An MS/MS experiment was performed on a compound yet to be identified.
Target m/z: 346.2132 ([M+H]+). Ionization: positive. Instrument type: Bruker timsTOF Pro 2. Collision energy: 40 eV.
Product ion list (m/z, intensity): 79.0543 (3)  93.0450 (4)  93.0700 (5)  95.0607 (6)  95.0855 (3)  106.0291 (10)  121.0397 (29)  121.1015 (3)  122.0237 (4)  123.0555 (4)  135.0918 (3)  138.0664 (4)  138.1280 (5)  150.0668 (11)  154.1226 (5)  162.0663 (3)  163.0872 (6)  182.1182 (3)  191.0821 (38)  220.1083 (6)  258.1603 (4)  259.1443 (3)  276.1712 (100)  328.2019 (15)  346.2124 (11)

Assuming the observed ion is [M+H]+, M is 346.2132 - 1.0073 = 345.2059 Da.
27 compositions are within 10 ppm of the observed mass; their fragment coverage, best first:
C19H27N3O3 +2.0 ppm, 100%
C12H27N9OS 0.0 ppm, 96%
C15H23N9O +9.8 ppm, 84%
C13H28N7O2P +5.0 ppm, 83%
Top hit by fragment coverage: C19H27N3O3 [+2.0 ppm, RDBE 8]
Annotated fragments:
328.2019 C19H26N3O2+, loss of water (H2O)
276.1712 C15H22N3O2+, loss of C4H6O
191.0821 C10H11N2O2+, loss of C9H17NO
163.0872 C9H11N2O+, loss of C10H17NO2
150.0668 C7H8N3O+, loss of C12H20O2
121.0397 C6H5N2O+, loss of C13H23NO2
106.0291 C6H4NO+, loss of C13H24N2O2
Parts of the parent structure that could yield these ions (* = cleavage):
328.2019 *CCCC(*)C1CCN(C(=O)c2ccnc(NC(=O)C(C)C)c2)CC1
191.0821 *C(=O)c1ccnc(NC(=O)C(C)C)c1
163.0872 *c1ccnc(NC(=O)C(C)C)c1
106.0291 *C(=O)c1ccnc(*)c1
Pretty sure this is CC(C)C(=O)Nc1cc(C(=O)N2CCC(C3CCCO3)CC2)ccn1 - formula checks out as C19H27N3O3.
